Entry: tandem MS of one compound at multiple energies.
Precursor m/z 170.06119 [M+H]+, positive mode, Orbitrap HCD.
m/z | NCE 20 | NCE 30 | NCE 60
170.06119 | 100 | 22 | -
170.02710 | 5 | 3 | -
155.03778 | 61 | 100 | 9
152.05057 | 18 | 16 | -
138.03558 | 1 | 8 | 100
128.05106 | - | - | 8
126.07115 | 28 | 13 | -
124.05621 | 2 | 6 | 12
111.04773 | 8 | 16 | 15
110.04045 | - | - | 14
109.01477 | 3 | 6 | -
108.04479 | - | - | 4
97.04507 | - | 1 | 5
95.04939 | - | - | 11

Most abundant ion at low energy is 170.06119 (C8H9FNO2+); at high energy it is 138.03558 (C7H5FNO+).
1. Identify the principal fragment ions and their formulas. 155.03778 C7H6FNO2+; 152.05057 C8H7FNO+; 138.03558 C7H5FNO+; 126.07115 C7H9FN+; 124.05621 C7H7FN+; 111.04773 C6H6FN+; 110.04045 C6H5FN+; 95.04939 C6H7O+
2. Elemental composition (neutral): C8H8FNO2
3. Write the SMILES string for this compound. CNc1ccc(C(=O)O)cc1F
4. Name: 3-fluoro-4-(methylamino)benzoic acid
